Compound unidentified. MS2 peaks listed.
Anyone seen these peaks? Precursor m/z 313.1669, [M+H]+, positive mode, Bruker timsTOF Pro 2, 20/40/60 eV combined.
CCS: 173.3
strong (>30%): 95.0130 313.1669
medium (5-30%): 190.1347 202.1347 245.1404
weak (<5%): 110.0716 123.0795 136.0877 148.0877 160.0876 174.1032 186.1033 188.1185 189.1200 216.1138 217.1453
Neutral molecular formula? C17H20N4O2. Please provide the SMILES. O=C(c1ccco1)N1CC(c2nc(C3CC3)n[nH]2)C(C2CC2)C1. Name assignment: 3-cyclopropyl-5-[(3R,4R)-4-cyclopropyl-1-(furan-2-carbonyl)pyrrolidin-3-yl]-1H-1,2,4-triazole.
